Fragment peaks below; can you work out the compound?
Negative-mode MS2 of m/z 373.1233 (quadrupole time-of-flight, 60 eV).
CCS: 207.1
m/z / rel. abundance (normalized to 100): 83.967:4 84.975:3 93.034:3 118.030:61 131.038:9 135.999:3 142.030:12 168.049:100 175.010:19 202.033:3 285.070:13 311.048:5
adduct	[M-H]-
formula	C19H22N2O4S
name	1-{2-[4-(propan-2-yloxy)phenyl]-1,3-thiazole-4-carbonyl}piperidine-2-carboxylic acid
smiles	CC(C)Oc1ccc(-c2nc(C(=O)N3CCCCC3C(=O)O)cs2)cc1
